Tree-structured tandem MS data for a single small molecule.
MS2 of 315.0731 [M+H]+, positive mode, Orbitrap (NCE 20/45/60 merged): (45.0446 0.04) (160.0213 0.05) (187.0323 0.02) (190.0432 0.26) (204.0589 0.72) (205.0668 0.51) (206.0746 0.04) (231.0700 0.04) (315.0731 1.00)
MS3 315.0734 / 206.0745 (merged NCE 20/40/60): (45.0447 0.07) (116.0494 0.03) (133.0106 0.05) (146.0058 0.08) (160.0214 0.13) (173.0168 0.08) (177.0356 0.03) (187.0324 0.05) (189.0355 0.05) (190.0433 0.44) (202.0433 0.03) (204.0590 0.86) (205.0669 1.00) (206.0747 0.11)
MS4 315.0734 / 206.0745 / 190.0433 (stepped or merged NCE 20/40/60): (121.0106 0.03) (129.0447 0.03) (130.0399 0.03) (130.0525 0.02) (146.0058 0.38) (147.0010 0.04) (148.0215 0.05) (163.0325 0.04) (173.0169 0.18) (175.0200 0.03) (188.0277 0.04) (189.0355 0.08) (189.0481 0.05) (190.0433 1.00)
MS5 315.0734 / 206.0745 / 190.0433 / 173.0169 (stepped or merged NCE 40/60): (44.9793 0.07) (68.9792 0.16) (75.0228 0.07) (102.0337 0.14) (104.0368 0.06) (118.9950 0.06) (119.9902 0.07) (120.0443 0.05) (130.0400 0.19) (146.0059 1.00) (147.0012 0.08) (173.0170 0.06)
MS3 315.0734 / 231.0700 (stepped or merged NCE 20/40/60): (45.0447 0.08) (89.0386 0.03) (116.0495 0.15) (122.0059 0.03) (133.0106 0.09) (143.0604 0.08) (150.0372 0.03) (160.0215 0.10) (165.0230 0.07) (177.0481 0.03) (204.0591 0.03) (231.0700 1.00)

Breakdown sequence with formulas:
C15H15N4S2+, minus C5H3NS gives C10H12N3S+, minus CH4 gives C9H8N3S+, minus H3N gives C9H5N2S+
C15H15N4S2+, minus C4H4S gives C11H11N4S+
FORMULA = C15H14N4S2
NAME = 2-thiophenecarbaldehyde 5,6,7,8-tetrahydro[1]benzothieno[2,3-d]pyrimidin-4-ylhydrazone
SMILES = C(=NNc1ncnc2sc3c(c12)CCCC3)c1cccs1
